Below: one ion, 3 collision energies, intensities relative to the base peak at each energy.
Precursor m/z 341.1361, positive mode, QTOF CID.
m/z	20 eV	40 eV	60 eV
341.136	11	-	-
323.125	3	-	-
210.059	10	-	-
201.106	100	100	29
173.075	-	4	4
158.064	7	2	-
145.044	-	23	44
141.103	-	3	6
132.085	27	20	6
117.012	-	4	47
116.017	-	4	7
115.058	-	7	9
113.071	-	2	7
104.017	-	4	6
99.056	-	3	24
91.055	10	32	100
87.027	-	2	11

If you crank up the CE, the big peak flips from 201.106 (C9H17N2OS+) to 91.055 (C7H7+).
1. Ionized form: [M+H]+
2. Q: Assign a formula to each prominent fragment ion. 210.059 C10H12NO2S+, 201.106 C9H17N2OS+, 145.044 C5H9N2OS+, 132.085 C6H14NS+, 117.012 C3H5N2OS+, 99.056 C4H7N2O+, 91.055 C7H7+, 87.027 C4H7S+
3. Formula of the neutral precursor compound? C16H24N2O2S2
4. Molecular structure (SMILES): CCC1CN(C(=O)NCCS(=O)Cc2ccccc2)CCS1
